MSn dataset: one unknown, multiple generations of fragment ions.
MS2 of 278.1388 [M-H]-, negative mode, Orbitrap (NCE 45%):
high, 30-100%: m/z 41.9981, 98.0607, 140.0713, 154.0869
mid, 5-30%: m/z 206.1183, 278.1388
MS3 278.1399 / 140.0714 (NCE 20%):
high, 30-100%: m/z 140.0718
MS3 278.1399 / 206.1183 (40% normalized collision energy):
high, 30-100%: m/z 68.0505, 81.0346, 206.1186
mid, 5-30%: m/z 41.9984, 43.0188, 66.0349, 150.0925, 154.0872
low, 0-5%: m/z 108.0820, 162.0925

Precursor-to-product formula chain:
C15H20NO4-, minus C8H10O2 gives C7H10NO2-
C15H20NO4-, minus C3H4O2 gives C12H16NO2-
formula: C15H21NO4
smiles: O=C(NC1CC=CCC1C(=O)O)C1CCC2CC1CO2
